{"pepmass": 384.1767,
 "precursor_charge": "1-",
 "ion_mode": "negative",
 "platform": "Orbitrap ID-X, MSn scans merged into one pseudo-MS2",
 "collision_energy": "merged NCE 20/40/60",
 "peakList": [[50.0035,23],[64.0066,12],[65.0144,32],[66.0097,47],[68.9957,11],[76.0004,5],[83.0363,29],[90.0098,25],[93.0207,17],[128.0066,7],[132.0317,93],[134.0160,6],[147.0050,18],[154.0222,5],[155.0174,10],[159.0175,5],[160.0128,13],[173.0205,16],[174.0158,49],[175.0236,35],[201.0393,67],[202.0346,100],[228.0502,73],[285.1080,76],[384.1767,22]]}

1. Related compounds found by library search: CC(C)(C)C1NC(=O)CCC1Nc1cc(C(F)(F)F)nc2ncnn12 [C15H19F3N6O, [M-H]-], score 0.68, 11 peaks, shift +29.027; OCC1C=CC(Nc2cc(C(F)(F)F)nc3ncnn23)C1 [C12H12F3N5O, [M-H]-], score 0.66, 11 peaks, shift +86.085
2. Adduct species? [M-H]-
3. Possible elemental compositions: C16H22F3N7O (+0.5 ppm), C17H30ClF2NO4 (+2.2 ppm), C14H27N9S2 (+2.3 ppm), C17H27N3O7 (-2.4 ppm), C13H32ClN7S2 (-2.4 ppm); 33 CHNOPSFCl formulas within 5 ppm
4. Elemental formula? C16H22F3N7O
5. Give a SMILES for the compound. CCCNC(=O)CN1CCC(Nc2cc(C(F)(F)F)nc3ncnn23)CC1
